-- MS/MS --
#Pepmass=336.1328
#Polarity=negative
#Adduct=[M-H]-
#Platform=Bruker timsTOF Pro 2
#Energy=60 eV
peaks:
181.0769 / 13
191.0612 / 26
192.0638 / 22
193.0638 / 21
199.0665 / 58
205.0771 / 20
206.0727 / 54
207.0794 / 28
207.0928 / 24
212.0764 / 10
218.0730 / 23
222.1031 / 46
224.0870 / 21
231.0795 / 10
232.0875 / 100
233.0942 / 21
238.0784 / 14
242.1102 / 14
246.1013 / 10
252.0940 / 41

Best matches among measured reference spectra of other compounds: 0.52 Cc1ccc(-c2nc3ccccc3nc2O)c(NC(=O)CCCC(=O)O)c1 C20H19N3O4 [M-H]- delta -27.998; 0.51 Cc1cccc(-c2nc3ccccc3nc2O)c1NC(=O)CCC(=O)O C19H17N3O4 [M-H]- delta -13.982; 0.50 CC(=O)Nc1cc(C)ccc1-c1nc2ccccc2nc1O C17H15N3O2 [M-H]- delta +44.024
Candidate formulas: C17H18F3N3O (-0.4 ppm), C13H24ClN3O5 (-1.1 ppm), C12H24FN5OS2 (-1.6 ppm), C15H23N5S2 (+1.7 ppm), C10H23F3N3O4P (+6.7 ppm); 49 CHNOPSFCl formulas within 10 ppm
Which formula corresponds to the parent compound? C17H18F3N3O
Precursor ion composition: C17H17F3N3O-
Which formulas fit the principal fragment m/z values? 252.0940 C15H11FN3-; 222.1031 C14H12N3-; 218.0730 C11H9FN3O-
Functional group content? amide; benzene ring; pyrazole; aryl fluoride
Deduced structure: FC1(F)CC(C)(C(=O)Nc2ccc(-n3nc(C)cc3C)c(F)c2)C1
